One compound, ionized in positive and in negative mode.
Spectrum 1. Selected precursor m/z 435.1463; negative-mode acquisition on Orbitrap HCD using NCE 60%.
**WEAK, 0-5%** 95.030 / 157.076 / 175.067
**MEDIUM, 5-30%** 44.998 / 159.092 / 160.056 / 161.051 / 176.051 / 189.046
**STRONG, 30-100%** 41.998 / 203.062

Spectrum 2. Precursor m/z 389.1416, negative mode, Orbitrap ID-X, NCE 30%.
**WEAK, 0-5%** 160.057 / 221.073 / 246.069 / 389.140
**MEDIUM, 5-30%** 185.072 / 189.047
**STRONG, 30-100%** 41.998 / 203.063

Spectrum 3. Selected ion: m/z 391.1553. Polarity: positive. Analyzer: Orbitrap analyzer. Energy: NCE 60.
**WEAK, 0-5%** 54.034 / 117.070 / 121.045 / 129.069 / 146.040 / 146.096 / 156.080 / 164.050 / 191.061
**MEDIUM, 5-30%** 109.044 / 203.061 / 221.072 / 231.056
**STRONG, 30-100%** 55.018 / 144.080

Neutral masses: 390.1481 from 435.1463 as [M+HCOO]-, 390.1489 from 389.1416 as [M-H]-, 390.1480 from 391.1553 as [M+H]+.
What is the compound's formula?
C22H19FN4O2
For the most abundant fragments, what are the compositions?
from the [M-H]- precursor, 246.069 C12H9FN3O2-, 203.063 C11H8FN2O-, 189.047 C10H6FN2O-, 185.072 C11H9N2O-, 41.998 CNO-
Q: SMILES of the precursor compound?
N(CCc1c[nH]c2ccccc12)C(=O)Cn1cnc(-c2ccc(F)cc2)cc1=O
